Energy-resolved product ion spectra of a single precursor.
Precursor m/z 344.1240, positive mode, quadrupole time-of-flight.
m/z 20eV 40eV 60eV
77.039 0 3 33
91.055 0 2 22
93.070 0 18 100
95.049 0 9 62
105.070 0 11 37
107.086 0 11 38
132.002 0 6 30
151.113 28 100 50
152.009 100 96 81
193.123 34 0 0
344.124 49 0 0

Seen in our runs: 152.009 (C3H4F2N3S+) tops the low-energy scan, 93.070 (C7H9+) tops the high-energy scan.
Adduct	[M+H]+
Formula	C15H19F2N3O2S
Smiles	O=C(CC12CC3CC(CC(O)(C3)C1)C2)Nc1nnc(C(F)F)s1
Name	N-[5-(difluoromethyl)-1,3,4-thiadiazol-2-yl]-2-(3-hydroxyadamantan-1-yl)acetamide
